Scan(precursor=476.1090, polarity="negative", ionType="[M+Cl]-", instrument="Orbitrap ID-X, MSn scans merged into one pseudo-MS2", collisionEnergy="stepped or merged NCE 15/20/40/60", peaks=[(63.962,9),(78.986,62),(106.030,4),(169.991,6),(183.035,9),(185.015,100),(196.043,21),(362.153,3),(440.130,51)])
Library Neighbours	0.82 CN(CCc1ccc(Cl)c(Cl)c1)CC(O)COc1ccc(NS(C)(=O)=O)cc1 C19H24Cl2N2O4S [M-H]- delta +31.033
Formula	C19H27N3O5S2
Fragments	440.130 C19H26N3O5S2-, 196.043 C9H10NO2S-, 78.986 CH3O2S-
Neutral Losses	ClH (hydrogen chloride) to 440.130
Class	Sulfanilides
Groups	tertiary amine, aniline nitrogen, sulfonamide, benzene ring
Name	Dofetilide
Smiles	N(c1ccc(OCCN(C)CCc2ccc(NS(C)(=O)=O)cc2)cc1)S(C)(=O)=O
